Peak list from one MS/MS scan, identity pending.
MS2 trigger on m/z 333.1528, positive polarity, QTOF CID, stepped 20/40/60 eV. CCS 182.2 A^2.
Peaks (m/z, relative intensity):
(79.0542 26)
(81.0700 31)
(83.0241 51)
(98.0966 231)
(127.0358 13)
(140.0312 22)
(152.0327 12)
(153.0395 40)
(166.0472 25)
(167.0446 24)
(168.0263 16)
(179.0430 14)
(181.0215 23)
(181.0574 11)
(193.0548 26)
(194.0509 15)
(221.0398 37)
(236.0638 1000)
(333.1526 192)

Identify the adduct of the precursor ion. [M+H]+. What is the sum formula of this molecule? C17H18F2N4O. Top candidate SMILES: Fc1cc(F)cc(-c2cc(NC(=O)N3CCCC4CC43)n(C)n2)c1.
